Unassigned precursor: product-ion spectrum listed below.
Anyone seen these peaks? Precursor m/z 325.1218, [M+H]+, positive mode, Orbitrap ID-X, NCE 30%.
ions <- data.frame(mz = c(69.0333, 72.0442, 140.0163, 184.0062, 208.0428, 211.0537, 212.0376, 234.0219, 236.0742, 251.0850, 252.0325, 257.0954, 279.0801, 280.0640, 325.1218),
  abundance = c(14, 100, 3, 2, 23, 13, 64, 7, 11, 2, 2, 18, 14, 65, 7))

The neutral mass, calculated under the [M+H]+ assumption, is 325.1218 - 1.0073 = 324.1145 Da.
Q: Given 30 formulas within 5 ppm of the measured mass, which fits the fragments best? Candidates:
C13H14F2N6O2 -0.3 ppm, 97%
C15H20N2O4S +0.4 ppm, 100%
C13H22F2N2OS2 +1.1 ppm, 85%
C16H13FN6O +3.2 ppm, 77%
C9H21N6O3PS +3.6 ppm, 80%
Selected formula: C15H20N2O4S (error +0.4 ppm, RDBE 7).
Identify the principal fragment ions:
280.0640 C13H14NO4S+, loss of dimethylamine or ethylamine (C2H7N)
279.0801 C13H15N2O3S+, loss of ethanol (C2H6O)
257.0954 C11H17N2O3S+, loss of C4H4O
212.0376 C9H10NO3S+, loss of C6H11NO
208.0428 C10H10NO2S+, loss of C5H11NO2
72.0442 C3H6NO+, loss of C12H15NO3S
69.0333 C4H5O+, loss of C11H16N2O3S
Interpreted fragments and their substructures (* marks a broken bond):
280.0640 *C(=O)c1sc(NC(=O)C2CC2)c(C(=O)OCC)c1C
279.0801 *C(=O)c1c(NC(=O)C2CC2)sc(C(=O)N(C)C)c1C
257.0954 *Nc1sc(C(=O)N(C)C)c(C)c1C(=O)OCC
72.0442 *C(=O)N(C)C
Match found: C15H20N2O4S / CCOC(=O)c1c(NC(=O)C2CC2)sc(C(=O)N(C)C)c1C
